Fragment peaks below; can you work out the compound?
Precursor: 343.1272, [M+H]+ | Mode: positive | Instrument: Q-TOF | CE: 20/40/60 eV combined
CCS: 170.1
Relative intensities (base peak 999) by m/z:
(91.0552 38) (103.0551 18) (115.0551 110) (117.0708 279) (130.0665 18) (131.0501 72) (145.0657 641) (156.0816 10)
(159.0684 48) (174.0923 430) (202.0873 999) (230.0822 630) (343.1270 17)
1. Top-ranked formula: C16H17F3N2O3
2. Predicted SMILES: CN(CC(F)(F)F)C(=O)CN1C(=O)c2ccccc2C(C)(C)C1=O
